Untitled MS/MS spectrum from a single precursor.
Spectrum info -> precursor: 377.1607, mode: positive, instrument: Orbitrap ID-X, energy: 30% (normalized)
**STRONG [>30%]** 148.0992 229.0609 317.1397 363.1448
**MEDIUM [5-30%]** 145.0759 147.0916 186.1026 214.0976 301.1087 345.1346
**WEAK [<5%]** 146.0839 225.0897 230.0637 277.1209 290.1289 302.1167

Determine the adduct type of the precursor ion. [M+H]+. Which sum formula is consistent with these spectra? C21H20N4O3. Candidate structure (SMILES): COC(=O)c1cc(C(=O)N2CCN(C)c3ccccc32)n(-c2ccccc2)n1.
